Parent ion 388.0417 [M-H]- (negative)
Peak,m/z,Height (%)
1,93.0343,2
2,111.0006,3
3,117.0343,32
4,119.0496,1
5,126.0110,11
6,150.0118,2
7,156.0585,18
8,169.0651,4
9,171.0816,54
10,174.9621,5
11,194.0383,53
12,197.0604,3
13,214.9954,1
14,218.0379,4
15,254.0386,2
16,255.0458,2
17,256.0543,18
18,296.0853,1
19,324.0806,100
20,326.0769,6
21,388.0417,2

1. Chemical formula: C19H16ClNO4S
2. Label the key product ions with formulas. 174.9621 C6H4ClO2S-; 117.0343 C8H5O-
3. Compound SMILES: O=C(NCc1cc2ccccc2o1)C1(S(=O)(=O)c2ccc(Cl)cc2)CC1
4. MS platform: Bruker timsTOF Pro 2
5. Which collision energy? stepped 20/40/60 eV
6. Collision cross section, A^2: 190.9
